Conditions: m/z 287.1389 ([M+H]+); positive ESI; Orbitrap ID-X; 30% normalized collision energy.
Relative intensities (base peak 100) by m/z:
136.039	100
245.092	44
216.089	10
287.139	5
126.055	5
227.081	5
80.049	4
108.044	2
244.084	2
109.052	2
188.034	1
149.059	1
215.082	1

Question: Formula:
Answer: C16H18N2O3
Question: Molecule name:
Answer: 1-methyl-2-oxo-N-[2-(propan-2-yloxy)phenyl]-1,2-dihydropyridine-4-carboxamide
Question: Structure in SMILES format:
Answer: n1(C)ccc(C(=O)Nc2ccccc2OC(C)C)cc1=O
